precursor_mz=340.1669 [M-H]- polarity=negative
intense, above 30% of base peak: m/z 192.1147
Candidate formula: C19H23N3O3. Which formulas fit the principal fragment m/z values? 192.1147 C10H14N3O-. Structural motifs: carboxylic acid, amide, benzene ring, pyrazole. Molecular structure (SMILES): O=C(NCC(C(=O)O)c1ccccc1)c1cnn(C2CCCCC2)c1. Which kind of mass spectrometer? Bruker timsTOF Pro 2. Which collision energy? 20 eV. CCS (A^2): 198.4.
